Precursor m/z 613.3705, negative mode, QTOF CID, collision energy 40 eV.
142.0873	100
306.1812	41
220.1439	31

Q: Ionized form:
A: [2M-H]-
Q: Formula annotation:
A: C16H25N3O3
Q: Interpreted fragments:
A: 306.1812 C16H24N3O3-; 220.1439 C12H18N3O-; 142.0873 C7H12NO2-
Q: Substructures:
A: carboxylic acid; amide; pyrazole
Q: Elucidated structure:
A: Cc1nn(C)c(C)c1C(C)C(=O)N(CC(C)C(=O)O)C1CC1
